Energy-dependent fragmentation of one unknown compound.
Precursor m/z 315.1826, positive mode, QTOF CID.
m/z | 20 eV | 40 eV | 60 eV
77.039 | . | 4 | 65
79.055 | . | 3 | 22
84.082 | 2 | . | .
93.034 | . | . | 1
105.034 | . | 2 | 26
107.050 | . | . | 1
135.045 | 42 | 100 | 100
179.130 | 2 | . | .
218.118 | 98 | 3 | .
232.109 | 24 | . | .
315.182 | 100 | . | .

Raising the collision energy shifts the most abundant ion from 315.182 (C17H23N4O2+) to 135.045 (C8H7O2+).
So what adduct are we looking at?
[M+H]+
MS2 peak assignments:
218.118 C13H16NO2+, 135.045 C8H7O2+, 105.034 C7H5O+, 79.055 C6H7+, 77.039 C6H5+
Molecular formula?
C17H22N4O2
Identify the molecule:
1-({1-[(1,3-dioxaindan-4-yl)methyl]pyrrolidin-2-yl}methyl)-3,5-dimethyl-1H-1,2,4-triazole
Identify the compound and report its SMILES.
Cc1nc(C)n(CC2CCCN2Cc2cccc3c2OCO3)n1
